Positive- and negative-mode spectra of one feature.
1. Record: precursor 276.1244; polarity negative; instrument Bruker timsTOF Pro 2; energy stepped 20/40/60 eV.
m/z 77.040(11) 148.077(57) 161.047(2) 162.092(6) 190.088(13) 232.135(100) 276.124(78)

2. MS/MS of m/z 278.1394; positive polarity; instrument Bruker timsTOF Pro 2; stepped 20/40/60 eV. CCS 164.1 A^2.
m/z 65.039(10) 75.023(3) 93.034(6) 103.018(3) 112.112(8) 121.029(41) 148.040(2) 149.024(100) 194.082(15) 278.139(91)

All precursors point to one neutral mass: 277.1317 from 276.1244 as [M-H]-; 277.1321 from 278.1394 as [M+H]+.
FORMULA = C15H19NO4
FRAGMENTS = from the [M-H]- precursor, 232.135 C14H18NO2-; 190.088 C11H12NO2-; 162.092 C10H12NO-; 148.077 C9H10NO-; 77.040 C6H5-
SMILES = N(CC)(CC1CCCO1)C(=O)c1cccc(C(=O)O)c1
